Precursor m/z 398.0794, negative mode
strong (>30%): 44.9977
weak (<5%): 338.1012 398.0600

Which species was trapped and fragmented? [M+HCOO]-. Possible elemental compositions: C15H17Cl2N5O (+0.5 ppm), C14H17ClN5O2P (+1.0 ppm), C18H18ClF2NS (-1.3 ppm), C14H11N9OS (+1.3 ppm), C15H19ClF3NOS (-4.5 ppm); 54 CHNOPSFCl formulas within 5 ppm. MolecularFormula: C15H17Cl2N5O. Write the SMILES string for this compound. Clc1ccc2c(c1Cl)OCCCC2NCc1nnnn1C1CC1. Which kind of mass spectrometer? Orbitrap ID-X. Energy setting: 15% (normalized).
